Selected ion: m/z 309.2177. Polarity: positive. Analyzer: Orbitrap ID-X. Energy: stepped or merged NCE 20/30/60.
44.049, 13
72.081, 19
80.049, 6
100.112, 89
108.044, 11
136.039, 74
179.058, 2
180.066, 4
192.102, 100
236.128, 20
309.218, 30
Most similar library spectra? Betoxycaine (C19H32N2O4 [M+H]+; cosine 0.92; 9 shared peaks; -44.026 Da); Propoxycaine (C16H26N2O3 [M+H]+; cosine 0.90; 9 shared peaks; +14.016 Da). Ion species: [M+H]+. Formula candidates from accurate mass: C10H28N8OS (-0.8 ppm), C17H28N2O3 (+1.4 ppm), C14H29FN2O4 (-2.3 ppm), C16H33ClO3 (-4.5 ppm), C11H29N6O2P (+4.7 ppm); 8 CHNOPSFCl formulas within 5 ppm. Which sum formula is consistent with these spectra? C17H28N2O3. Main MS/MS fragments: 236.128 C13H18NO3+; 192.102 C11H14NO2+; 136.039 C7H6NO2+; 100.112 C6H14N+; 72.081 C4H10N+. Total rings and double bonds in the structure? 5. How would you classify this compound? Benzenoids > Benzene and substituted derivatives > Benzoic acids and derivatives. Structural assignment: CCCCOc1cc(C(=O)OCCN(CC)CC)ccc1N. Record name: Oxybuprocaine.
